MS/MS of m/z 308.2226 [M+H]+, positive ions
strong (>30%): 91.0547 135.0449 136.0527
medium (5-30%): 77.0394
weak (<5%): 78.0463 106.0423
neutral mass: 307.2147
formula: C18H29NO3
fragments: 136.0527 C8H8O2+, 135.0449 C8H7O2+, 91.0547 C7H7+, 78.0463 C6H6+, 77.0394 C6H5+
name: 4-{[(2,3-dimethoxyphenyl)methyl]amino}-1-(propan-2-yl)cyclohexan-1-ol
smiles: COc1cccc(CNC2CCC(O)(C(C)C)CC2)c1OC
instrument: Bruker timsTOF Pro 2
collision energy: 60 eV
ccs: 176.3
